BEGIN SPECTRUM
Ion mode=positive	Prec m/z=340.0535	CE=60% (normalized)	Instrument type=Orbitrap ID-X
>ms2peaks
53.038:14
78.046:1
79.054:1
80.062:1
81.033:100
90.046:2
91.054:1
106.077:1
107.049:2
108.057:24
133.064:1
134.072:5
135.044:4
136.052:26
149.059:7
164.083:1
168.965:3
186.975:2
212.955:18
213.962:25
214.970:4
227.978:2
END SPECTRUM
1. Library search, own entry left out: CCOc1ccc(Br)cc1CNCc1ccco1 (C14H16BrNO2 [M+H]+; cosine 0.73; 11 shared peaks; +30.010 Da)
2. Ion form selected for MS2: [M+H]+
3. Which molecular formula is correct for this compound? C15H18BrNO3
4. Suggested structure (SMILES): CCOc1c(CNCc2ccco2)cc(Br)cc1OC
